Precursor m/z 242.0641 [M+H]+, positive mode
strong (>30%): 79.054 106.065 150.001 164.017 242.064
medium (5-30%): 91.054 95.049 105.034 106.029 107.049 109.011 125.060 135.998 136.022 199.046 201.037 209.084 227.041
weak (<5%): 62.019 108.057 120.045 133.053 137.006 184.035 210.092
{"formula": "C14H11NOS", "fragments": "227.041 C13H9NOS+, 150.001 C7H4NOS+, 79.054 C6H7+", "neutral_losses": "CH3 (a methyl radical) to 227.041", "class": "Benzothiazoles", "smiles": "Cc1ccc(-n2sc3ccccc3c2=O)cc1", "name": "PBIT", "instrument": "Orbitrap ID-X", "collision_energy": "NCE 45%"}
